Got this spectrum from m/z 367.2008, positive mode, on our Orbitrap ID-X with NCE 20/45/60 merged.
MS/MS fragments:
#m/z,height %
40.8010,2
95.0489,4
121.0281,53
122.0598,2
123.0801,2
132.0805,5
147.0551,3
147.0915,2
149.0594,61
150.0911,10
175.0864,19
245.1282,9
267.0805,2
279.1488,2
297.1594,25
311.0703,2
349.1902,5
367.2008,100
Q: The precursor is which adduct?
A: [M+H]+
Q: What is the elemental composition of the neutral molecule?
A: C22H26N2O3
Q: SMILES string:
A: c12cc(NC(=O)c3ccc(OCC)cc3)ccc1CCCN2C(=O)C(C)C
